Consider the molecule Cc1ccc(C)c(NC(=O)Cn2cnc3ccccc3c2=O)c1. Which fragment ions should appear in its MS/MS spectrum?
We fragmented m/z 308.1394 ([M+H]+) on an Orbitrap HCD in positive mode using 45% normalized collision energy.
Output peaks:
Tall [30-100%] | 134.0960 [C9H12N+]	147.0549 [C8H7N2O+]
Medium [5-30%] | 107.0851 [C8H11+]	159.0549 [C9H7N2O+]	162.0910 [C10H12NO+]
Short [0-5%] | 117.0694	119.0851	129.0443 [C8H5N2+]	132.0804 [C9H10N+]
